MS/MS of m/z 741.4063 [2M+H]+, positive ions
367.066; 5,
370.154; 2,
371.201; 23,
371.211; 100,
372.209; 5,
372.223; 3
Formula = C20H26N4O3
Precursor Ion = C40H53N8O6+
Instrument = Bruker timsTOF Pro 2
Collision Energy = 20 eV
Ccs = 272.4
